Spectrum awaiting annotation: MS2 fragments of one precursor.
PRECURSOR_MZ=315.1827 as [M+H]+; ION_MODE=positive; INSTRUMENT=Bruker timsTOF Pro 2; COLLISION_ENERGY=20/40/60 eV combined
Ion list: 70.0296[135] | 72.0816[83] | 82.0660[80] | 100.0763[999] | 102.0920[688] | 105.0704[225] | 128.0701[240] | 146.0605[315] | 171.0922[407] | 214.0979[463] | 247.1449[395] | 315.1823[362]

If [M+H]+ is correct, the neutral compound is 315.1827 - 1.0073 = 314.1754 Da.
Within 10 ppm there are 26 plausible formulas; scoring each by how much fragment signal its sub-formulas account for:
C8H24FN8O2P +3.3 ppm, 87%
C17H22N4O2 +3.7 ppm, 93%
C10H19FN10O +8.6 ppm, 83%
Note: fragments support C17H22N4O2 best. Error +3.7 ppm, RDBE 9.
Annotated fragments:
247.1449 C14H19N2O2+, loss of C3H4N2
214.0979 C12H12N3O+, loss of C5H11NO
171.0922 C11H11N2+, loss of C6H12N2O2
146.0605 C9H8NO+, loss of C8H15N3O
128.0701 C6H10NO2+, loss of C11H13N3
102.0920 C5H12NO+, loss of C12H11N3O
100.0763 C5H10NO+, loss of C12H13N3O; methylene-morpholinium
Annotation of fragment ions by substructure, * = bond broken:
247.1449 *Cc1cccc(CNC(=O)N2CCOC(C)C2)c1
214.0979 *C(=O)NCc1cccc(Cn2cccn2)c1
171.0922 *Cc1cccc(Cn2cccn2)c1
146.0605 *Cc1cccc(CNC(*)=O)c1
So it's CC1CN(C(=O)NCc2cccc(Cn3cccn3)c2)CCO1, which fits C17H22N4O2.
